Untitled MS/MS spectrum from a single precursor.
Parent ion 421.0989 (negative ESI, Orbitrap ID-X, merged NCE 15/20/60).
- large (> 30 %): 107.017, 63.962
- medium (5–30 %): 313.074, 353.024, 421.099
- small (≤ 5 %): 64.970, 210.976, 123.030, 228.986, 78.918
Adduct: [M-H]-
Neutral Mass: 422.1067
Precursor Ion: C20H22ClN2O4S-
Fragments: 313.074 C17H14ClN2O2-, 107.017 C3H7O2S-, 64.970 HO2S-, 63.962 O2S-
Formula: C20H23ClN2O4S
Rdbe: 10
Groups: amide, methoxy, aniline nitrogen, sulfonamide, benzene ring, aryl chloride
Smiles: CCCS(=O)(=O)N1CCCc2cc(NC(=O)c3cc(Cl)ccc3OC)ccc21
